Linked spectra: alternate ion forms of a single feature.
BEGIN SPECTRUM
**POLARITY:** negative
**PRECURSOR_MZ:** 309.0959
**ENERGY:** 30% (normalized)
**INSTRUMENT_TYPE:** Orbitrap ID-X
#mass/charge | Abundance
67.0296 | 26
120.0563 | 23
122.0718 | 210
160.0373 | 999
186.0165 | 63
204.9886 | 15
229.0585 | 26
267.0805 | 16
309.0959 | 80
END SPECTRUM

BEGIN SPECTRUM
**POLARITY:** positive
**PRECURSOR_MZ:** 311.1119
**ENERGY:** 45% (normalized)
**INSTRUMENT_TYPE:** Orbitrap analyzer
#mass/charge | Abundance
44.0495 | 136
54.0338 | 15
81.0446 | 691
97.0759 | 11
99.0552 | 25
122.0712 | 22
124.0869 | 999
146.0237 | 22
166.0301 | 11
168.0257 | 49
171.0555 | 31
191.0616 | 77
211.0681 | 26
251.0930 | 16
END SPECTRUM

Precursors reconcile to 310.1032 from 309.0959 as [M-H]-; 310.1046 from 311.1119 as [M+H]+.
1. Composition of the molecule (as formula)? C14H13F3N4O
2. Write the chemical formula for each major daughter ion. from the [M-H]- precursor, 160.0373 C7H5F3N-; 122.0718 C6H8N3-
3. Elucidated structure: O=C(Nc1ccccc1C(F)(F)F)N1CCn2cncc2C1
